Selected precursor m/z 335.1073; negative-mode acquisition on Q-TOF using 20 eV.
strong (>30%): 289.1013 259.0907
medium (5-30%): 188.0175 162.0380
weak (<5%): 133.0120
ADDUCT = [M+HCOO]-
FORMULA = C15H18N2O2S
FRAGMENTS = 289.1013 C15H17N2O2S-; 259.0907 C14H15N2OS-; 188.0175 C10H6NOS-; 162.0380 C9H8NS-
SMILES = O=C(NCc1cc2ccccc2s1)NC1(CCO)CC1
NAME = 1-[(1-benzothiophen-2-yl)methyl]-3-[1-(2-hydroxyethyl)cyclopropyl]urea
